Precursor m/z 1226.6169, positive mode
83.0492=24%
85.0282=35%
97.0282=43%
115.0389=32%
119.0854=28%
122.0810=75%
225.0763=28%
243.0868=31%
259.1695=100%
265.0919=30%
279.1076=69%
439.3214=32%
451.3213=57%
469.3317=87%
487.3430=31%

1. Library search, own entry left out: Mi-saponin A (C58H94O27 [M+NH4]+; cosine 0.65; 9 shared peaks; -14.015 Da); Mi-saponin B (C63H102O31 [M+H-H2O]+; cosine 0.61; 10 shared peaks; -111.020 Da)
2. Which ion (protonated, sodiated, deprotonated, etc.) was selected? [M+NH4]+
3. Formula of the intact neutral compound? C57H92O27
4. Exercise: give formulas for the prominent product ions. 279.1076 C11H19O8+; 265.0919 C10H17O8+; 243.0868 C11H15O6+; 115.0389 C5H7O3+; 97.0282 C5H5O2+; 85.0282 C4H5O2+
5. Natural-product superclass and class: Terpenoids; Triterpenoids; Oleanane triterpenoids
6. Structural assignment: C1(OC2C(O)CC3(C)C(C(O)CC4(C)C3CC=C3C5CC(C)(C)CCC5(C(=O)OC5OCC(O)C(O)C5OC5OC(C)C(OC6OCC(O)C(OC7OCC(O)(CO)C7O)C6O)C(O)C5O)CCC34C)C2(C)CO)OC(CO)C(O)C(O)C1O
7. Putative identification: Butyroside A
8. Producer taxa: Diploknema butyracea, Argania spinosa
9. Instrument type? Orbitrap ID-X
10. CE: stepped or merged NCE 15/20/60
